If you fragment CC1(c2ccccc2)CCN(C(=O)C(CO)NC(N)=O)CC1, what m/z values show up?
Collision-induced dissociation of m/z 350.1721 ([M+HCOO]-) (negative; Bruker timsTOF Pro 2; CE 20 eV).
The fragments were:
[99.0193, 14];
[274.1562, 100];
[282.0801, 10]
Collision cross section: 195.1
